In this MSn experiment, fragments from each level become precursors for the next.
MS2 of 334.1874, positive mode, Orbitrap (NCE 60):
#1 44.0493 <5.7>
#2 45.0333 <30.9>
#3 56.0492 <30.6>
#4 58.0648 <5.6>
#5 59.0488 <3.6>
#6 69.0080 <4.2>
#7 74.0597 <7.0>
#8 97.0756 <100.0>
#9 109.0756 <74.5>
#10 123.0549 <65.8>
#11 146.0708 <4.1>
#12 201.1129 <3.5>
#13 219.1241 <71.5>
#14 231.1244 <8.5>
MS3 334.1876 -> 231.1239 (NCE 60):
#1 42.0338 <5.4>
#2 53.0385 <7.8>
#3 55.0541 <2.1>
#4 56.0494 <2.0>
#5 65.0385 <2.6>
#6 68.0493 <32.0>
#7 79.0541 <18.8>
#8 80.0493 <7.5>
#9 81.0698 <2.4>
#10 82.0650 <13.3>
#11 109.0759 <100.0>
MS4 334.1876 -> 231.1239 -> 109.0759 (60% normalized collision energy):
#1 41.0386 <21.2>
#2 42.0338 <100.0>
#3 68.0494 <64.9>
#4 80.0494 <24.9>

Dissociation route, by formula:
C16H24N5O3+ -(C4H9NO2)-> C12H15N4O+ -(C6H6N2O)-> C6H9N2+
{"adduct": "[M+H]+", "formula": "C16H23N5O3", "smiles": "CCc1cc(=O)n(CC(=O)NCCOC)c(-n2nc(C)cc2C)n1", "name": "2-(2-(3,5-dimethyl-1H-pyrazol-1-yl)-4-ethyl-6-oxopyrimidin-1(6H)-yl)-N-(2-methoxyethyl)acetamide"}
